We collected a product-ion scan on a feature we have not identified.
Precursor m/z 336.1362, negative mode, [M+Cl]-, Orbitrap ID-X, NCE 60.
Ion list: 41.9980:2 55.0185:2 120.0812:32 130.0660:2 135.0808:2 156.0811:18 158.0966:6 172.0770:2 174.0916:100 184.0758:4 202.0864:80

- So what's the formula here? C18H23NO3
- Tentative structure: Cc1ccc(C)c(NC(=O)C2CC(=O)OC23CCCCC3)c1
- Compound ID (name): N-(2,5-dimethylphenyl)-2-oxo-1-oxaspiro[4.5]decane-4-carboxamide
